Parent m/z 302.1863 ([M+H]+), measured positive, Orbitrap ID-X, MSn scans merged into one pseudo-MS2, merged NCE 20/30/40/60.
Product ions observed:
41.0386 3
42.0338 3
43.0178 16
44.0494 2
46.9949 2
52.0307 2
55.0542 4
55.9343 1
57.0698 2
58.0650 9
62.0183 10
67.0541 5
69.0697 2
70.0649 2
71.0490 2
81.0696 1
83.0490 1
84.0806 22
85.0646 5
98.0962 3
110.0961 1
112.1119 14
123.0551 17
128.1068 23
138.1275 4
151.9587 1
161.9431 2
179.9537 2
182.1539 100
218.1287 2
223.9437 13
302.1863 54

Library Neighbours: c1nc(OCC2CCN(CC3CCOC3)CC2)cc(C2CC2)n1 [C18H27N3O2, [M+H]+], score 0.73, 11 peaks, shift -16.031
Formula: C17H23N3O2
Smiles: N#Cc1ccnc(OCC2CCCN(CC3CCCO3)C2)c1
